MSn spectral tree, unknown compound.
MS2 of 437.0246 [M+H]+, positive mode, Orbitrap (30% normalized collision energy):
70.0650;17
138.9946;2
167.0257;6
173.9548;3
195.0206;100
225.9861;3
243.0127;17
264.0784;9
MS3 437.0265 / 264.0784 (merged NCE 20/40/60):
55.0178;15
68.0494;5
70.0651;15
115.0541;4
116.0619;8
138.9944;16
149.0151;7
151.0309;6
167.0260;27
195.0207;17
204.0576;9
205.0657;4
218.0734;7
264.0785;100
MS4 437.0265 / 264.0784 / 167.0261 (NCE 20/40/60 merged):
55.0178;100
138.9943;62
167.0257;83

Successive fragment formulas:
C19H19BrClN2O3+, minus C5H4BrNO gives C14H15ClNO2+, minus C5H7NO gives C9H8ClO+
Formula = C19H18BrClN2O3
Smiles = c1nc(OC2CCN(C(=O)CCC(=O)c3ccc(Cl)cc3)C2)ccc1Br
